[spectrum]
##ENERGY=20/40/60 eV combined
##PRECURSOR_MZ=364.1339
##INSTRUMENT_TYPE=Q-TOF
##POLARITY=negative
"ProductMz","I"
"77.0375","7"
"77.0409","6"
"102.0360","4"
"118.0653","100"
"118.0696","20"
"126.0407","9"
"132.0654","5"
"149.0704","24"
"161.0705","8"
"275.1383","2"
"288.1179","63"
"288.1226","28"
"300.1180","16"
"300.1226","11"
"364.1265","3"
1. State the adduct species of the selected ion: [M+HCOO]-
2. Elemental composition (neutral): C16H21N3O2S
3. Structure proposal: Cc1nc(C)c(CCNC(=O)NC(CO)c2ccccc2)s1
